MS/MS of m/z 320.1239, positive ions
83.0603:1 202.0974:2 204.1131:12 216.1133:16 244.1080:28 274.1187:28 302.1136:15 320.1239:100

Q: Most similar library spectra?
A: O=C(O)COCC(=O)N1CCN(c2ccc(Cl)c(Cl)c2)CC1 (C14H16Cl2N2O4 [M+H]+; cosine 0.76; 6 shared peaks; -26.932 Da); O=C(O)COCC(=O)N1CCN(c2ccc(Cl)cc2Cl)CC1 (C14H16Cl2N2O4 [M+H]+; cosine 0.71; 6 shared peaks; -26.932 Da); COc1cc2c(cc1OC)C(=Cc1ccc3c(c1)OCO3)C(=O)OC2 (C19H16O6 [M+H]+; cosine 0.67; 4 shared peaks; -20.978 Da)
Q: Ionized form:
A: [M+H]+
Q: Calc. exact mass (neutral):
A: 319.1168
Q: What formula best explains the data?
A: C15H17N3O5
Q: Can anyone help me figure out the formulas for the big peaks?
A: 302.1136 C15H16N3O4+, 274.1187 C14H16N3O3+, 244.1080 C13H14N3O2+, 216.1133 C12H14N3O+, 204.1131 C11H14N3O+
Q: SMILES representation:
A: Cc1c(NC(=O)COCC(=O)O)c(=O)n(-c2ccccc2)n1C
Q: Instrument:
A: Orbitrap ID-X
Q: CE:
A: NCE 20%
